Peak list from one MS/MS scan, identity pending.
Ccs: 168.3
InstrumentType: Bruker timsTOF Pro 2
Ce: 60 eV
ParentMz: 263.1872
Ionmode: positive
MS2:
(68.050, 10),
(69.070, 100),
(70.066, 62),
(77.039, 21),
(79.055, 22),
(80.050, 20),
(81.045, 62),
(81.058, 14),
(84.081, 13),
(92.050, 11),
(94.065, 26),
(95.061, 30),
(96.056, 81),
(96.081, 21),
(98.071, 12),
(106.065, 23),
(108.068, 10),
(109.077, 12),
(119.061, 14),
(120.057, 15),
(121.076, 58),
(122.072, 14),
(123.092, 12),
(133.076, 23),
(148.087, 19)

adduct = [M+H]+
formula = C14H22N4O
groups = amide, secondary amine, piperidine, pyrazole
smiles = C1CCCC1C(=O)Nc1c[nH]nc1C1CCCNC1
